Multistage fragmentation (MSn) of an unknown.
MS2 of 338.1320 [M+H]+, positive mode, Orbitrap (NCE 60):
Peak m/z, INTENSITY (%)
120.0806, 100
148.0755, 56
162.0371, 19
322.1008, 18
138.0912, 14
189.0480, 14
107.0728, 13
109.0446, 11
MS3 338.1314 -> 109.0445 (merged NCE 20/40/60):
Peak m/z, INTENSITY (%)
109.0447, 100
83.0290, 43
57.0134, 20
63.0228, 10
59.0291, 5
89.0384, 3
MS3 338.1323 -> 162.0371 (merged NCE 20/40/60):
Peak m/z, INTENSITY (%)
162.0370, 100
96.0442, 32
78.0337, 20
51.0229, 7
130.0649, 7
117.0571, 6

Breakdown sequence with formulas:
C19H20N3OS+ -(C10H12N2O)-> C9H8NS+
1. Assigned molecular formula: C19H19N3OS
2. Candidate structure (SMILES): CN(C)c1cccc(C(=O)NCc2ccnc(-c3ccsc3)c2)c1
